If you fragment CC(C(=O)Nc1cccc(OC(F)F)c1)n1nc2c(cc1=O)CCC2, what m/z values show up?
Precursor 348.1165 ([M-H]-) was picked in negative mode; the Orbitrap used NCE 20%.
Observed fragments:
strong (>30%): 348.1155 [C17H16F2N3O3-] 163.0868 [C9H11N2O-]
medium (5-30%): 135.0557 [C7H7N2O-] 134.0478 [C7H6N2O-] 133.0400 [C7H5N2O-] 110.0604 [C6H8NO-] 41.9980 [CNO-]
weak (<5%): 122.0605 [C7H8NO-] 120.0448 [C7H6NO-]
